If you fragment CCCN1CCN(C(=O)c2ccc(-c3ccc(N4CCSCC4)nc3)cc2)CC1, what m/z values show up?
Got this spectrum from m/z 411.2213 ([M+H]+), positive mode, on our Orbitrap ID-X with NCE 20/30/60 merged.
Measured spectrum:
411.221 280 C23H31N4OS+
283.090 999 C16H15N2OS+
254.087 61 C15H14N2S+
222.115 66 C15H14N2+
209.107 93 C14H13N2+
195.091 52 C13H11N2+
194.083 38 C13H10N2+
182.084 203 C12H10N2+
